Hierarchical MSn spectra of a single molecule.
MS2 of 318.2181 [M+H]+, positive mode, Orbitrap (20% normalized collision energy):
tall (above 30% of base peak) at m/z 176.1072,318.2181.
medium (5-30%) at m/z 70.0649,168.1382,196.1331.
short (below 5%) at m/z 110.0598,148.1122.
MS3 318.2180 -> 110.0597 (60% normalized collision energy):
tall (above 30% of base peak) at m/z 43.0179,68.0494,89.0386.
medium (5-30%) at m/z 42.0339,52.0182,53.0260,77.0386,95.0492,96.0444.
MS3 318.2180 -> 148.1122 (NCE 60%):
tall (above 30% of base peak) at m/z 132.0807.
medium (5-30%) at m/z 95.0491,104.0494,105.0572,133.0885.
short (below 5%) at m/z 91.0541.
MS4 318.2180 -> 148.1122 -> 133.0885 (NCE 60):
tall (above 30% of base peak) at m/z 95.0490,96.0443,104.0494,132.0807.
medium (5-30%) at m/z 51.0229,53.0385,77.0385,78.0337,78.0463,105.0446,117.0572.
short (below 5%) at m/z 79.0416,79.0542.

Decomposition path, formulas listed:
C18H28N3O2+ -(C12H20N2O)-> C6H8NO+
C18H28N3O2+ -(C8H14N2O2)-> C10H14N+ -(CH3)-> C9H11N+
What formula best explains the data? C18H27N3O2
Best-matching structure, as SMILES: CCc1nc(C(C)C)ccc1C(=O)N1CCCN(C(C)=O)CC1
